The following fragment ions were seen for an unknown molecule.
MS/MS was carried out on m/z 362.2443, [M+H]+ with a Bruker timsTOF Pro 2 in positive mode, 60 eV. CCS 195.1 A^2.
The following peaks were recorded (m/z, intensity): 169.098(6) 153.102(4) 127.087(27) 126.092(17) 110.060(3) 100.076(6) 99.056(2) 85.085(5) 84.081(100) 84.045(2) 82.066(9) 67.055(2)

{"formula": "C20H31N3O3", "smiles": "CC(=O)NC1CCCN(C(=O)NCCOc2cccc(C(C)(C)C)c2)C1"}
